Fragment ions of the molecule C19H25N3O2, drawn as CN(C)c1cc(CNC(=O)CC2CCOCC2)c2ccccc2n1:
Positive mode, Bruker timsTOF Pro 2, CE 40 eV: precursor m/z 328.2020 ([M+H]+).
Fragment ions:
mz: [328.2032,185.1079,202.1344,201.1268,173.1080,156.0815,170.0847,200.1191,83.0496,142.0662,144.0814,130.0661]
intensity: [100,83,56,52,22,20,16,15,11,10,7,6]
annotation: ["C19H26N3O2+","C12H13N2+","C12H16N3+",null,"C11H13N2+","C11H10N+","C11H10N2+","C12H14N3+","C5H7O+","C10H8N+","C10H10N+","C9H8N+"]
